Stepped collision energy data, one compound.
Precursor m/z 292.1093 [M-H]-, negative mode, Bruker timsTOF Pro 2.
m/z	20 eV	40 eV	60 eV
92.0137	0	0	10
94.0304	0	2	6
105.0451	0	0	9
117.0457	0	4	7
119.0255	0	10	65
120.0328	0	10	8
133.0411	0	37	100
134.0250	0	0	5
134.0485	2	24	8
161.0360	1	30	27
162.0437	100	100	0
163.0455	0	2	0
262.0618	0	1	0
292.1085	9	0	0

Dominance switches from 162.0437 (C8H6N2O2-) to 133.0411 (C7H5N2O-) across the collision energy range.
Fragments: 162.0437 C8H6N2O2-; 161.0360 C8H5N2O2-; 134.0485 C7H6N2O-; 133.0411 C7H5N2O-; 119.0255 C6H3N2O-
Formula: C17H15N3O2
Smiles: CC(Nc1ccc2c(c1)OCC(=O)N2)c1cccc(C#N)c1
